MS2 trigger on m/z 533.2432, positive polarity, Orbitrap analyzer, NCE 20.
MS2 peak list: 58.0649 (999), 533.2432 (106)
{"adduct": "[M+H]+", "formula": "C27H29FN8O3", "class": "Organic acids and derivatives > Carboxylic acids and derivatives > Amino acids, peptides, and analogues", "groups": "amide; methoxy; tertiary amine; aniline nitrogen; benzene ring; pyrimidine; aryl fluoride", "smiles": "CNC(=O)c1c(F)cccc1Nc1nc(Nc2cc3c(cc2OC)CCN3C(=O)CN(C)C)nc2[nH]ccc12"}
